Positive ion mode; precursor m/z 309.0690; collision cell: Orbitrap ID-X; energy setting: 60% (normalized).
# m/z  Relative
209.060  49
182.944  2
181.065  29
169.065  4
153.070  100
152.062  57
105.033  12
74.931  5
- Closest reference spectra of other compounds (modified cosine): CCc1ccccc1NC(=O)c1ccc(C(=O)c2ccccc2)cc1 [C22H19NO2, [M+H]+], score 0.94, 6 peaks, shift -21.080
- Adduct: [M+H]+
- State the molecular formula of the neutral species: C17H12N2O2S
- What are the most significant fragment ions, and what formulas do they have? 209.060 C14H9O2+, 181.065 C13H9O+, 153.070 C12H9+, 152.062 C12H8+, 105.033 C7H5O+
- Name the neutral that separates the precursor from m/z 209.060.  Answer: C3H4N2S
- Give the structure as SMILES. O=C(Nc1nccs1)c1ccc(C(=O)c2ccccc2)cc1
